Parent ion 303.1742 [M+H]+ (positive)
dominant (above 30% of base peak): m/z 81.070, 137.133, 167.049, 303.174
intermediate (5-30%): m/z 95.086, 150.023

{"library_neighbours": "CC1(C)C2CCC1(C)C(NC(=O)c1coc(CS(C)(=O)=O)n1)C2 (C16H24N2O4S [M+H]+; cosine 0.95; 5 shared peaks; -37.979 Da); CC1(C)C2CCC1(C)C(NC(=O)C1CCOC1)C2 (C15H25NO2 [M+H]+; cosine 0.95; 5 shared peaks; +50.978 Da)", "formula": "C14H26N2O3S", "precursor_ion": "C14H27N2O3S+", "smiles": "CC1(C)C2CCC1(C)C(NS(=O)(=O)N1CCOCC1)C2", "instrument": "Bruker timsTOF Pro 2", "collision_energy": "20 eV", "ccs": "168.8"}
